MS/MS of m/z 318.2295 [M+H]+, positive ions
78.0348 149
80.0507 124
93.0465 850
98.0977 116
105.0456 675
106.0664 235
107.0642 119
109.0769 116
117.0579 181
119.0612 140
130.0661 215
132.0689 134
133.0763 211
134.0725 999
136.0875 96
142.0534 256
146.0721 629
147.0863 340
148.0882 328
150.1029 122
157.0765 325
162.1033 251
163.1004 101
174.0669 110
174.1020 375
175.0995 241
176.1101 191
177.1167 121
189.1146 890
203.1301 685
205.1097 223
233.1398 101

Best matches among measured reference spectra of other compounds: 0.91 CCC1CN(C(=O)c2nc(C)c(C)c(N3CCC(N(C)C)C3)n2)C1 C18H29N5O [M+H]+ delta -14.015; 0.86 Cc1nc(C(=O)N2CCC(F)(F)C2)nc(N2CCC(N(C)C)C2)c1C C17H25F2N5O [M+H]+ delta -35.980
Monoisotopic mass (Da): 317.2216
Predicted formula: C17H27N5O
Major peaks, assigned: 203.1301 C11H15N4+, 189.1146 C10H13N4+, 174.1020 C10H12N3+, 157.0765 C10H9N2+, 148.0882 C8H10N3+, 146.0721 C8H8N3+, 134.0725 C7H8N3+, 105.0456 C6H5N2+
Double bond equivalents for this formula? 7
Does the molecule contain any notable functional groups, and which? amide, tertiary amine, pyrrolidine, pyrimidine
Which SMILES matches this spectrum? N1(c2nc(C(=O)N3CC(C)C3)nc(C)c2C)CCC(N(C)C)C1
Instrument: Bruker timsTOF Pro 2
CE: 60 eV
CCS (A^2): 178.0
